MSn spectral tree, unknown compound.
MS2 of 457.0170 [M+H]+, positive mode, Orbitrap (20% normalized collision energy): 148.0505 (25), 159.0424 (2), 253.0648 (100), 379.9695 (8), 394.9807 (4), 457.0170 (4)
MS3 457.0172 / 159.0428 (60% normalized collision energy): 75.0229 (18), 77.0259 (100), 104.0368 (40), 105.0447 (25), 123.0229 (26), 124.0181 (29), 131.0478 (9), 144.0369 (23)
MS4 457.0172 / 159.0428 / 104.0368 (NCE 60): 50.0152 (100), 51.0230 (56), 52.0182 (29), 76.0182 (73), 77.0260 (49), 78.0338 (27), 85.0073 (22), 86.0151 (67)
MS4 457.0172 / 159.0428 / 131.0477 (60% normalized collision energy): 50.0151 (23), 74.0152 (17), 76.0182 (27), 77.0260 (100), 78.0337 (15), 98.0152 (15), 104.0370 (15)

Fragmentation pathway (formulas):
C16H15FIN4O3+, minus C8H10FINO2 gives C8H5N3O+, minus C2HNO gives C6H4N2+
C16H15FIN4O3+, minus C8H10FINO2 gives C8H5N3O+, minus CO gives C7H5N3+
Formula	C16H14FIN4O3
Class	Imidazopyridines
Smiles	O=C(NOCCO)c1ccc2cncn2c1Nc1ccc(I)cc1F
